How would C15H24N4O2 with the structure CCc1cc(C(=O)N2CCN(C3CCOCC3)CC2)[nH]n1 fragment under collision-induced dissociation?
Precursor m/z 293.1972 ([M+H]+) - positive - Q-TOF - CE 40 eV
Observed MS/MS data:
dominant (above 30% of base peak):
123.0559, 166.0985
intermediate (5-30%):
122.0721, 137.0718, 192.1142
minor (below 5%):
87.0921, 178.0985, 209.1407, 221.1405
Collision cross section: 176.1
